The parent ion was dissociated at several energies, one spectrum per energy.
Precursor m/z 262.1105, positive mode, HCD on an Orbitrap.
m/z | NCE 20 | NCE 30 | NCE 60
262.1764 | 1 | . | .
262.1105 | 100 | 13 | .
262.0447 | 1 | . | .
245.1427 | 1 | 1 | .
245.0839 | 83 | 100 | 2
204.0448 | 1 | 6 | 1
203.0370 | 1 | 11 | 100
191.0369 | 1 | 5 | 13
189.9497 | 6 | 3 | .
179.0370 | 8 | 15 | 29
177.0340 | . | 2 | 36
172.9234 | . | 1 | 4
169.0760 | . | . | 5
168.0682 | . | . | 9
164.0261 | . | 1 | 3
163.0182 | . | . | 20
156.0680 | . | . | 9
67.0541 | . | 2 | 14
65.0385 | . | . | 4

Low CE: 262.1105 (C14H17ClN3+) most intense. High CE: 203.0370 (C11H8ClN2+) most intense.
Adduct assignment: [M+H]+. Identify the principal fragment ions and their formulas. 245.0839 C14H14ClN2+, 203.0370 C11H8ClN2+, 191.0369 C10H8ClN2+, 179.0370 C9H8ClN2+, 163.0182 C9H6ClN+, 67.0541 C5H7+. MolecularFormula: C14H16ClN3. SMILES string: C1CC1C(N)CNc1ccnc2cc(Cl)ccc12.
